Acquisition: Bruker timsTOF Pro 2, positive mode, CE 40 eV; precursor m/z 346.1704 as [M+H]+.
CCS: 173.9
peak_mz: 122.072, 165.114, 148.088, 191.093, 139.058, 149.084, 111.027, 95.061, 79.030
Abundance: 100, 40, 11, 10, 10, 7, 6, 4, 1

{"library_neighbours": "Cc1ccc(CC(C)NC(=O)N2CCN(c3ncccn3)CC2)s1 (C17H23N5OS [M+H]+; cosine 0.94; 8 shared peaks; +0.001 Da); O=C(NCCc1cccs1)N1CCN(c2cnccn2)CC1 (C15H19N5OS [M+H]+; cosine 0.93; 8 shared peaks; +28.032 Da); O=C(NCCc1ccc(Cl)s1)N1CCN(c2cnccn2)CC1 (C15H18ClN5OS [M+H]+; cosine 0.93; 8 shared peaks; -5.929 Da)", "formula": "C17H23N5OS", "fragments": "165.114 C8H13N4+; 148.088 C8H10N3+; 122.072 C6H8N3+", "smiles": "Cc1ccc(CC(C)NC(=O)N2CCN(c3cnccn3)CC2)s1"}
